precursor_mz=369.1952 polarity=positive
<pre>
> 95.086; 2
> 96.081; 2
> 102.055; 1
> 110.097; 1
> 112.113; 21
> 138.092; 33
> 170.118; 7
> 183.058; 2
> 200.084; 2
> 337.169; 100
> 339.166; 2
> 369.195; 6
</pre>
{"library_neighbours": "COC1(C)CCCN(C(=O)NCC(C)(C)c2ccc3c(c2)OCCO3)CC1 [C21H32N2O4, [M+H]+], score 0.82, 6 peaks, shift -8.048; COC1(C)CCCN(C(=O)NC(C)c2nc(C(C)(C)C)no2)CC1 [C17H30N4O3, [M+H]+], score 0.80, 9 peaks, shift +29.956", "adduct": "[M+H]+", "formula": "C19H29ClN2O3", "fragments": "337.169 C18H26ClN2O2+; 170.118 C9H16NO2+; 138.092 C8H12NO+; 112.113 C7H14N+", "neutral_losses": "CH4O (methanol) to 337.169", "rdbe": "6", "smiles": "N(CCc1cc(Cl)ccc1OCC)C(=O)N1CCCC(C)(OC)CC1", "instrument": "Bruker timsTOF Pro 2", "collision_energy": "20 eV", "ccs": "183.8"}
